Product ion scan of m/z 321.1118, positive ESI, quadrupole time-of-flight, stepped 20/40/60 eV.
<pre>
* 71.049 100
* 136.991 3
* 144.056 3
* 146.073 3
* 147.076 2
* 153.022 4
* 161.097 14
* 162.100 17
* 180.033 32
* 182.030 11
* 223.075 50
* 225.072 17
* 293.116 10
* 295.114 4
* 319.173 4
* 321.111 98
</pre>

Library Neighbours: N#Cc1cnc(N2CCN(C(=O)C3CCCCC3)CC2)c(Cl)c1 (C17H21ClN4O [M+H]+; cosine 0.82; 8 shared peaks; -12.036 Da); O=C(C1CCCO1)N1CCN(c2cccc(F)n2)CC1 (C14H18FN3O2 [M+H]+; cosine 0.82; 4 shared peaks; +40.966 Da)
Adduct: [M+H]+
Neutral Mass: 320.1040
Formula: C15H17ClN4O2
Precursor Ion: C15H18ClN4O2+
Fragments: 293.116 C14H18ClN4O+; 223.075 C10H12ClN4+; 180.033 C8H7ClN3+; 153.022 C7H6ClN2+; 71.049 C4H7O+
Smiles: N#Cc1cnc(N2CCN(C(=O)C3CCCO3)CC2)c(Cl)c1
Name: 5-chloro-6-[4-(oxolane-2-carbonyl)piperazin-1-yl]pyridine-3-carbonitrile
